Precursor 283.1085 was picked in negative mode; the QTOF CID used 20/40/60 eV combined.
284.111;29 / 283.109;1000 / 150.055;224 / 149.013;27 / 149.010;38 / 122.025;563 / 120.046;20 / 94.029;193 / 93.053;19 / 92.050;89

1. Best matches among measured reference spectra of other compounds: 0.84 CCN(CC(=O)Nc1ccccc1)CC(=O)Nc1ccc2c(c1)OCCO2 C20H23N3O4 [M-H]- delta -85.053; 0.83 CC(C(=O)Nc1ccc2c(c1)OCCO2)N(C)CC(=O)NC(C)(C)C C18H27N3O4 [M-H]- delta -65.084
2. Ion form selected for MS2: [M-H]-
3. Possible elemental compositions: C16H16N2O3 (-1.1 ppm), C8H20N4O5S (+1.2 ppm), C14H15F3N2O (+7.5 ppm), C8H17FN4O6 (+9.0 ppm); 33 CHNOPSFCl formulas within 10 ppm
4. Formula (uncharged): C16H16N2O3
5. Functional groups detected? amide, aniline nitrogen, benzene ring
6. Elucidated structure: O=C(CNc1ccccc1)Nc1cccc2c1OCCO2
